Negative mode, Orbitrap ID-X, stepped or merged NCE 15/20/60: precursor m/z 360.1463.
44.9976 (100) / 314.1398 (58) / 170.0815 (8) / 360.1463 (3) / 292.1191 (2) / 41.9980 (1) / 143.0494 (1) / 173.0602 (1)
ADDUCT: [M+HCOO]-
FORMULA: C18H21NO4
PRECURSOR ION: C19H22NO6-
NEUTRAL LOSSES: CH2O2 (formic acid from the adduct) to 314.1398
SMILES: C(=O)(NCC(O)c1ccc(-c2ccco2)cc1)C1CCOCC1
